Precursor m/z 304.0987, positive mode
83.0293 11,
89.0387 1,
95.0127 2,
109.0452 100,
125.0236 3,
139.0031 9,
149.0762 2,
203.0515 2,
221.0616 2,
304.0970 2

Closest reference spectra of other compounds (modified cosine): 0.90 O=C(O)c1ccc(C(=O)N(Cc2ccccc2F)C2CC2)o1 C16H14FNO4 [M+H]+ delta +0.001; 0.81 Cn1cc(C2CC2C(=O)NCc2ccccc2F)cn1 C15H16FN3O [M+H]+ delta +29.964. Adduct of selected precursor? [M+H]+. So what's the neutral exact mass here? 303.0907. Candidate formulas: C16H14FNO4 (+2.4 ppm), C12H19ClN3O2P (+3.6 ppm), C11H14F5NO3 (+6.7 ppm); 50 CHNOPSFCl formulas within 10 ppm. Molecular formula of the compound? C16H14FNO4. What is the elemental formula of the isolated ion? C16H15FNO4+. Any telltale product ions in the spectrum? 109.0452 = fluorobenzyl. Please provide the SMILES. O=C(O)c1ccc(C(=O)N(Cc2cccc(F)c2)C2CC2)o1. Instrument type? Bruker timsTOF Pro 2. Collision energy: 20/40/60 eV combined. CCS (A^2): 167.2.
